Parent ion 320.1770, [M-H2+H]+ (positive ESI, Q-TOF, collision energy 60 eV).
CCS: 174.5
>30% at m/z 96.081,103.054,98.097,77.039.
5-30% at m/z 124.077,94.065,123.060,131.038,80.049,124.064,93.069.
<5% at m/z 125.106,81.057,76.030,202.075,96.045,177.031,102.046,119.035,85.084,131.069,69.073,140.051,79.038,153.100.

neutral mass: 321.1853
formula: C17H24FN3O2
smiles: CC(NC(=O)CNC(=O)CN1CCCC1C)c1ccc(F)cc1
